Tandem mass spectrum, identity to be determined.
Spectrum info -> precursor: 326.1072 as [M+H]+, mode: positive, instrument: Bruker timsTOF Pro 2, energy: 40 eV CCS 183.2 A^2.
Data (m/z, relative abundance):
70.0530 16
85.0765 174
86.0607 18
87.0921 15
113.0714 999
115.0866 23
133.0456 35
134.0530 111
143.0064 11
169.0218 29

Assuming [M+H]+, what neutral mass results? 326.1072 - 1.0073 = 325.0999 Da.
Taking C15H17ClFN3O2 from the 55 candidates at 10 ppm (+1.8 ppm error, RDBE 8).
Taking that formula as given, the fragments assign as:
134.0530 C9H7F+, loss of C6H11ClN3O2
133.0456 C9H6F+, loss of C6H12ClN3O2
113.0714 C5H9N2O+, loss of C10H9ClFNO
85.0765 C4H9N2+, loss of C11H9ClFNO2
Proposed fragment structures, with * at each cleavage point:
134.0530 *c1ccc(C2CC2*)cc1F
133.0456 *c1ccc(C2CC2*)cc1F
113.0714 *N1CCN(C)C(=O)C1
Identified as CN1CCN(C(=O)NC2CC2c2ccc(Cl)c(F)c2)CC1=O (molecular formula C15H17ClFN3O2).
